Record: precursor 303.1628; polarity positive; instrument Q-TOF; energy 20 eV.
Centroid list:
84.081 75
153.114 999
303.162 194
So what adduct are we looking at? [M+H]+
Possible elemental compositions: C16H22N4S (-3.3 ppm), C16H19FN4O (+4.1 ppm), C15H27ClN2S (-9.3 ppm); 22 CHNOPSFCl formulas within 10 ppm
Best-fit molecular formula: C16H19FN4O
Putative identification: 3-(3-fluorophenyl)-1-[2-(1H-1,2,4-triazol-3-yl)piperidin-1-yl]propan-1-one
In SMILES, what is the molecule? O=C(CCc1cccc(F)c1)N1CCCCC1c1nc[nH]n1
